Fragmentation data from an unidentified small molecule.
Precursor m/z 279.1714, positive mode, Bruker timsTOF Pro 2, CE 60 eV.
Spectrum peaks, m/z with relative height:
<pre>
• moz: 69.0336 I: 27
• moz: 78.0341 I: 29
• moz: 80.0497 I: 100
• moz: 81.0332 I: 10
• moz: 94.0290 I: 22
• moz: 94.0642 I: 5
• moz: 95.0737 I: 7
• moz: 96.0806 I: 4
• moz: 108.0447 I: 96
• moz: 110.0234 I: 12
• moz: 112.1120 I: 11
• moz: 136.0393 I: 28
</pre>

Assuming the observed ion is [M+H]+, M is 279.1714 - 1.0073 = 278.1641 Da.
10 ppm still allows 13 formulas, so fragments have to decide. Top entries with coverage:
C8H22N8OS +1.4 ppm, 55%
C15H22N2O3 +3.9 ppm, 100%
C13H19FN6 -5.0 ppm, 47%
C9H23N6O2P +7.6 ppm, 47%
C10H20F2N6O -9.1 ppm, 47%
Formula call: C15H22N2O3 | +3.9 ppm | RDBE 6
Interpretation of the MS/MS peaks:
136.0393 C7H6NO2+, loss of C8H17NO
110.0234 C5H4NO2+, loss of C10H19NO
108.0447 C6H6NO+, loss of C9H17NO2
94.0290 C5H4NO+, loss of C10H19NO2
80.0497 C5H6N+, loss of C10H17NO3
78.0341 C5H4N+, loss of C10H19NO3
69.0336 C4H5O+, loss of C11H18N2O2
Fragmentation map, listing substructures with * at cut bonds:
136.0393 *C(=O)c1ncoc1C1CC1
108.0447 *c1ncoc1C1CC1
69.0336 *C(*)(C)COC
Confirmed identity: 1-(5-cyclopropyl-1,3-oxazole-4-carbonyl)-4-(methoxymethyl)-4-methylpiperidine, C15H22N2O3, COCC1(C)CCN(C(=O)c2ncoc2C2CC2)CC1
